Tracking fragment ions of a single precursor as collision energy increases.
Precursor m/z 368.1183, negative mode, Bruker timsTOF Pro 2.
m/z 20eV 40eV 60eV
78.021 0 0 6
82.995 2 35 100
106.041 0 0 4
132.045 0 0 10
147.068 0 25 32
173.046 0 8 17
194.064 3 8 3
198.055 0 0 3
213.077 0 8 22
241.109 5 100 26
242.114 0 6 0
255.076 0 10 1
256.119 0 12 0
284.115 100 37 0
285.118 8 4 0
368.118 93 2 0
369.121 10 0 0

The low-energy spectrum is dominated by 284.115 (C14H14N5O2-), the high-energy spectrum by 82.995 (C4H3S-).
Q: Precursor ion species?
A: [M-H]-
Q: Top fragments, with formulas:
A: 284.115 C14H14N5O2-; 256.119 C13H14N5O-; 241.109 C13H13N4O-; 213.077 C11H9N4O-; 173.046 C8H5N4O-; 147.068 C7H7N4-; 82.995 C4H3S-
Q: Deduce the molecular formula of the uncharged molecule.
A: C18H19N5O2S
Q: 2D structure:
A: Cc1nc2ccc(NC(=O)C3CCCCN3C(=O)c3cccs3)cn2n1
Q: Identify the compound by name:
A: N-{2-methyl-[1,2,4]triazolo[1,5-a]pyridin-6-yl}-1-(thiophene-2-carbonyl)piperidine-2-carboxamide
